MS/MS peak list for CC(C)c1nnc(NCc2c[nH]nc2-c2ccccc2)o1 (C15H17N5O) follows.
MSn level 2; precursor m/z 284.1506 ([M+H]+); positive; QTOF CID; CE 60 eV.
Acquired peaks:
30-100%: 77.0386 [C6H5+]; 103.0546; 130.0655; 140.0499 [C10H6N+]. 5-30%: 89.0384; 90.0462; 113.0386; 116.0499; 117.0569; 128.0495 [C9H6N+]; 128.0622; 129.0573; 142.0528 [C9H6N2+]; 155.0607 [C10H7N2+]; 156.0679 [C10H8N2+]; 157.0760 [C10H9N2+]. 0-5%: 91.0542; 102.0467; 111.0555 [C5H7N2O+].
CCS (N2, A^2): 165.2
